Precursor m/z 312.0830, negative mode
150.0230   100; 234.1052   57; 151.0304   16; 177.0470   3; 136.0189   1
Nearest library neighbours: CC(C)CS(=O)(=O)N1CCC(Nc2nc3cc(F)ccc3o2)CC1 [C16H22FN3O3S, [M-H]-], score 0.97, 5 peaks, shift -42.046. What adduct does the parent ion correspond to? [M-H]-. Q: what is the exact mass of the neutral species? 313.0896. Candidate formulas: C21H12FNO (-0.1 ppm), C13H16FN3O3S (+2.0 ppm), C11H18F2NO5P (+3.9 ppm), C11H16ClN7S (+8.4 ppm); 52 CHNOPSFCl formulas within 10 ppm. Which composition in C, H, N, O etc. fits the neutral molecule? C13H16FN3O3S. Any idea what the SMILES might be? CS(=O)(=O)N1CCC(Nc2nc3cc(F)ccc3o2)CC1. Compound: 5-fluoro-N-(1-methanesulfonylpiperidin-4-yl)-1,3-benzoxazol-2-amine. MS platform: Bruker timsTOF Pro 2. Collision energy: 40 eV. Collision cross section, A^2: 172.3.
